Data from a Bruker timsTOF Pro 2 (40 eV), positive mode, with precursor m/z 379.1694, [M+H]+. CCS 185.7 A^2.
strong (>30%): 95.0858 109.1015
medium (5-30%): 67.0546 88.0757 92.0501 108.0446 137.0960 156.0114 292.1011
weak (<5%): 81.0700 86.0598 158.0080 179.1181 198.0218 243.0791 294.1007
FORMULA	C19H26N2O4S
SMILES	O=C(CC1CC2CCC1C2)Nc1ccccc1S(=O)(=O)N1CCOCC1
